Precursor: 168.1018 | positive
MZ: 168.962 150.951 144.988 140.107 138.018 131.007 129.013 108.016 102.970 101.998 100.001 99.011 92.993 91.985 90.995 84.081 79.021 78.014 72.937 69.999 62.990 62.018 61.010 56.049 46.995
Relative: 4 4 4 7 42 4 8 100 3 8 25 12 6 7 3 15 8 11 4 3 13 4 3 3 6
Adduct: [M+H-H2O]+
Formula: C9H15NO3
Fragments: 140.107 C8H14NO+; 84.081 C5H10N+
Smiles: CCC(=O)N1CCCCC1C(=O)O
Instrument: Orbitrap ID-X, MSn scans merged into one pseudo-MS2
Collision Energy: stepped or merged NCE 15/20/40/60
